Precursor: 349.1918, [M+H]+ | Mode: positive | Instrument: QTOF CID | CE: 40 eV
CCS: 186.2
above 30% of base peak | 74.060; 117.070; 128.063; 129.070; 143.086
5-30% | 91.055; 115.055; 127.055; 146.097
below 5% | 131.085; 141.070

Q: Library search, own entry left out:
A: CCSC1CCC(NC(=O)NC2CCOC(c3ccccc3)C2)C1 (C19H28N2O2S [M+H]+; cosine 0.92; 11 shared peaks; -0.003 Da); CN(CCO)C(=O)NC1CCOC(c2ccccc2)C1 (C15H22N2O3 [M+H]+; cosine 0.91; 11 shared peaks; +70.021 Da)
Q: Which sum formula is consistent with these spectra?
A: C22H24N2O2
Q: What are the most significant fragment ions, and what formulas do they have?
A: 146.097 C10H12N+; 143.086 C11H11+; 129.070 C10H9+; 128.063 C10H8+; 117.070 C9H9+; 115.055 C9H7+; 91.055 C7H7+; 74.060 C3H8NO+
Q: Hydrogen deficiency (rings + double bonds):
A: 12
Q: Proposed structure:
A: O=C(NC1CCOC(c2ccccc2)C1)NC1C2Cc3ccccc3C21
